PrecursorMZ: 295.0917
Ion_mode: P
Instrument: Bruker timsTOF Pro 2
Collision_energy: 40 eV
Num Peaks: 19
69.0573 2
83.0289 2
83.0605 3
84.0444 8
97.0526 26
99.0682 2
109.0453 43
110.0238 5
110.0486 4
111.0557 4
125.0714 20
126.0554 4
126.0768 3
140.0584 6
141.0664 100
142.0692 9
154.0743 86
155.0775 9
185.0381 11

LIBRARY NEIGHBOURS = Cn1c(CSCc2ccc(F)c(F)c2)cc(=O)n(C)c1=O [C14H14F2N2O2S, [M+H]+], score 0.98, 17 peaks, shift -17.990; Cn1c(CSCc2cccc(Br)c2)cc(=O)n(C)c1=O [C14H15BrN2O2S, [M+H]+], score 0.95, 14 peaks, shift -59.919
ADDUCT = [M+H]+
FORMULA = C14H15FN2O2S
FRAGMENTS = 185.0381 C7H9N2O2S+, 154.0743 C7H10N2O2+, 141.0664 C6H9N2O2+, 140.0584 C6H8N2O2+, 125.0714 C6H9N2O+, 111.0557 C5H7N2O+, 110.0238 C5H4NO2+, 109.0453 C7H6F+
DIAGNOSTIC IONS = 109.0453 = fluorobenzyl
SMILES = Cn1c(CSCc2cccc(F)c2)cc(=O)n(C)c1=O
NAME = 6-({[(3-fluorophenyl)methyl]sulfanyl}methyl)-1,3-dimethyl-1,2,3,4-tetrahydropyrimidine-2,4-dione
